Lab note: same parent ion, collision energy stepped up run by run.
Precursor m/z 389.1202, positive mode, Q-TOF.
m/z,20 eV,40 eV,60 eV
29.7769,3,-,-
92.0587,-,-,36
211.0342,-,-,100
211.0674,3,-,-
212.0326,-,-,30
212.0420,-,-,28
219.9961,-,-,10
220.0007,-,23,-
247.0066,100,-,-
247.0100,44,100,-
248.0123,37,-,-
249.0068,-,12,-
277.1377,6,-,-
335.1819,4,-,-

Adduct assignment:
[M+H]+
So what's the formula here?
C19H21ClN4OS
Write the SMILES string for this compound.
n1c(-c2ccc(Cl)cc2)c(CN2CCC(C(=O)NC)CC2)n2ccsc12
